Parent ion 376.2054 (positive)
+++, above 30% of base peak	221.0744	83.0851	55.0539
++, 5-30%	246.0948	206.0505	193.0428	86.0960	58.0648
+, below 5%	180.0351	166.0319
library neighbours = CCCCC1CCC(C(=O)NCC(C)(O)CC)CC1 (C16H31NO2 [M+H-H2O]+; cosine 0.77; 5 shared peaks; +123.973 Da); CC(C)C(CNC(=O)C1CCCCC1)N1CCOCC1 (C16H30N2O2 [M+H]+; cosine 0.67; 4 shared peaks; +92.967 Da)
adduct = [M+H]+
formula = C20H29N3O2S
diagnostic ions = 58.0648 = dimethyliminium
groups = amide; methoxy; tertiary amine; benzene ring; thiazole
smiles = COc1ccc2sc(N(CCCN(C)C)C(=O)C3CCCCC3)nc2c1
instrument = Orbitrap ID-X
collision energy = 60% (normalized)
